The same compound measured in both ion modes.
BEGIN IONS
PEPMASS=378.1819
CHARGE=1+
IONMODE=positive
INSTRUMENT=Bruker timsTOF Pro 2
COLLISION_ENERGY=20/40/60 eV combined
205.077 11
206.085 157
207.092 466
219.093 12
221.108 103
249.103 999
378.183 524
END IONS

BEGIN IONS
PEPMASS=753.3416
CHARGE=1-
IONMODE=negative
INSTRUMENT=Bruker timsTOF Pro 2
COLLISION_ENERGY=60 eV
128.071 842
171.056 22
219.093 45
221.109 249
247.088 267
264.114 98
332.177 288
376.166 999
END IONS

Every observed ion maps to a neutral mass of 377.1746 from 378.1819 as [M+H]+, 377.1744 from 753.3416 as [2M-H]-.
Molecular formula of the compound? C22H23N3O3
Key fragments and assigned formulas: from the [M+H]+ precursor, 249.103 C16H13N2O+, 221.108 C15H13N2+, 207.092 C14H11N2+, 206.085 C14H10N2+
Inferred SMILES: CC1(C(=O)O)CCN(C(=O)CCc2nc3ccccc3n2-c2ccccc2)C1
